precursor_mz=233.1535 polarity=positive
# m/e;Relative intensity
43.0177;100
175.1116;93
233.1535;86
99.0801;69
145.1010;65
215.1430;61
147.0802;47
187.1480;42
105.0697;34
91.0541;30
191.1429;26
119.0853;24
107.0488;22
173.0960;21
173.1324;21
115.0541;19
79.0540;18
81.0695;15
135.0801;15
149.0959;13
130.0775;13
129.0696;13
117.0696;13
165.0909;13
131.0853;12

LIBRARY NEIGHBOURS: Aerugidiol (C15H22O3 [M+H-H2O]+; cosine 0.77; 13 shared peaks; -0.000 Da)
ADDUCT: [M+H-H2O]+
CANDIDATE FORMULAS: C15H22O3 (-0.4 ppm), C8H22N6OS (-3.2 ppm), C12H23FO4 (-5.0 ppm); 6 CHNOPSFCl formulas within 5 ppm
FORMULA: C15H22O3
FRAGMENTS: 215.1430 C15H19O+; 187.1480 C14H19+; 175.1116 C12H15O+; 147.0802 C10H11O+; 145.1010 C11H13+; 105.0697 C8H9+; 99.0801 C6H11O+; 43.0177 C2H3O+
CLASS: Prenol lipids
NP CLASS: Terpenoids / Sesquiterpenoids
SMILES: CC1=CC(=O)C(=C(C)C)CC2(O)C1CCC2(C)O
NAME: Procurcumadiol
INSTRUMENT: Orbitrap ID-X, MSn scans merged into one pseudo-MS2
COLLISION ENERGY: stepped or merged NCE 20/30/40/60
